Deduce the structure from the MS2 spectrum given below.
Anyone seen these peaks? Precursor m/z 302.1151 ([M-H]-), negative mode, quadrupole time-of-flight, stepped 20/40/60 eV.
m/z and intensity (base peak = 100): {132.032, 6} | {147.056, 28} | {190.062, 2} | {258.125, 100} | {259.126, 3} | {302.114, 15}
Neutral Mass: 303.1219
Precursor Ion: C15H16N3O4-
Fragments: 258.125 C14H16N3O2-; 147.056 C8H7N2O-
Neutral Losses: CO2 (carbon dioxide) to 258.125
Formula: C15H17N3O4
Rdbe: 9
Groups: carboxylic acid; amide; benzene ring; pyrrolidine; imidazole
Smiles: C1(CC(=O)O)CCCN1C(=O)c1ccc2[nH]c(=O)n(C)c2c1
